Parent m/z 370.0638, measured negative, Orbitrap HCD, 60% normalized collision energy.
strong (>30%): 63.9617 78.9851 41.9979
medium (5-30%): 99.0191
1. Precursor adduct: [M-H]-
2. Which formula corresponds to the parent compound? C15H18ClN3O4S
3. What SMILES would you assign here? O=C(CN1CCN(c2cccc(Cl)c2)C1=O)NC1CCS(=O)(=O)C1
